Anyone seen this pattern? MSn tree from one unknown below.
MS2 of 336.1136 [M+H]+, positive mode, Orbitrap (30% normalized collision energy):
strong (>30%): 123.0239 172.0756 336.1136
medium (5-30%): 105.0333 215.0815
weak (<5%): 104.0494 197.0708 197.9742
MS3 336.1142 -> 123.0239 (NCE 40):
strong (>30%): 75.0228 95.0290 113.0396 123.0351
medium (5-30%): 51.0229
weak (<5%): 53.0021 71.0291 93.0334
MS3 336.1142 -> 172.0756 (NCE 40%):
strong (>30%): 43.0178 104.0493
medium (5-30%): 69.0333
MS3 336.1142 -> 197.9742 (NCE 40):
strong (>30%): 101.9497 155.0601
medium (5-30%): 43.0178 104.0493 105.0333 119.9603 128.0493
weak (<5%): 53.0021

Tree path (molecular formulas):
C19H15FN3O2+ -(C8H5FN2O)-> C11H10NO+
1. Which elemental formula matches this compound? C19H14FN3O2
2. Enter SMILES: Cc1oc(-c2ccccc2)nc1Cc1noc(-c2cccc(F)c2)n1
3. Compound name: 5-(3-fluorophenyl)-3-[(5-methyl-2-phenyl-1,3-oxazol-4-yl)methyl]-1,2,4-oxadiazole
